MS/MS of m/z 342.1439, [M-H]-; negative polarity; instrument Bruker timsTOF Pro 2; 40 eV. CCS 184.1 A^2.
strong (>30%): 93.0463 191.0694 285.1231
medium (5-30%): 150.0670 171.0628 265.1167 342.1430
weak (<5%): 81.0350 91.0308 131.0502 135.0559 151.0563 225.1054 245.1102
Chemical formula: C16H20F3N3O2. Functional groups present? amide, pyridine, trifluoromethyl. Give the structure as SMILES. CNC(=O)c1cccc(NC(=O)CC2CCC(C(F)(F)F)CC2)n1.
